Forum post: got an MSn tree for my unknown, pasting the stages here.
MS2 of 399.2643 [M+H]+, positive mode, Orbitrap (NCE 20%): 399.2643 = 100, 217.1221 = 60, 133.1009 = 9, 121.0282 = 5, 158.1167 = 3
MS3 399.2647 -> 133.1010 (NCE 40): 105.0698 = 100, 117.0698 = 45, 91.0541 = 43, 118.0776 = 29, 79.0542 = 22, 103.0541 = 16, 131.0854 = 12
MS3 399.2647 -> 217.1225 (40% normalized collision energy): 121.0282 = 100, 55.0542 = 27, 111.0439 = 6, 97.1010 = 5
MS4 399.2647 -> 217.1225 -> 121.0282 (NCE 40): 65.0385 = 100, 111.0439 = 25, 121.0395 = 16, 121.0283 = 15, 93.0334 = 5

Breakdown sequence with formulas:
C24H35N2O3+ -(C14H22N2O3)-> C10H13+
C24H35N2O3+ -(C10H18N2O)-> C14H17O2+ -(C7H12)-> C7H5O2+
1. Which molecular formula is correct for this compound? C24H34N2O3
2. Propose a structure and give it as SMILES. c1(C(=O)N2CC3(CCNCC3)C3COCC32)ccc(OCC2CCCCC2)cc1
